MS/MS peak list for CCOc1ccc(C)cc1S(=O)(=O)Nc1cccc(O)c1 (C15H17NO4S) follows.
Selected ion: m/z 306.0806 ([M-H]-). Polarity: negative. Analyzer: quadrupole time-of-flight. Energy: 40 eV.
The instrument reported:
122.0370 = 100
212.0726 = 55
107.0371 = 47
195.0694 = 33
106.0429 = 27
197.0480 = 20
108.0449 = 18
107.0488 = 17
145.0668 = 6
146.0725 = 5
214.0879 = 3
170.0042 = 3
